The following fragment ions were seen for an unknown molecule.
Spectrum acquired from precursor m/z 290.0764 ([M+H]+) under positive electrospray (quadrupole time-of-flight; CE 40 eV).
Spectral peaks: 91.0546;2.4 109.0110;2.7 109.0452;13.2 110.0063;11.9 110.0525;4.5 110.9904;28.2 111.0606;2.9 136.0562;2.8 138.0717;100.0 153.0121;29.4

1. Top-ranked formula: C14H12FN3OS
2. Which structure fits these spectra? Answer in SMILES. c1csc(-c2nnc(CNc3cc(F)ccc3C)o2)c1
